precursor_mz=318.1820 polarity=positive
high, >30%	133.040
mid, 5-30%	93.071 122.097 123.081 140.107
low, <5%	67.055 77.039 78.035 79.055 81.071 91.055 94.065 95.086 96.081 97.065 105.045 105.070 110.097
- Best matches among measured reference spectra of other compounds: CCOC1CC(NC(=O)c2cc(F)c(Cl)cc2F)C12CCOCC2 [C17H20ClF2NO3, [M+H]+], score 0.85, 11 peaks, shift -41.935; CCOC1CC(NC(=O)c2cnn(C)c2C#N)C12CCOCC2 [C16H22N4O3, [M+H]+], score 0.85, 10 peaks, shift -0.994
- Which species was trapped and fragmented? [M+H]+
- Formula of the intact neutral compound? C17H23N3O3
- Compound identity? 5-cyano-N-[(1R,3R)-3-ethoxy-7-oxaspiro[3.5]nonan-1-yl]-2-methyl-1H-pyrrole-3-carboxamide
- Elucidated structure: CCOC1CC(NC(=O)c2cc(C#N)[nH]c2C)C12CCOCC2
- Which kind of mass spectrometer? Bruker timsTOF Pro 2
- Collision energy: 40 eV
- CCS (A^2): 182.0
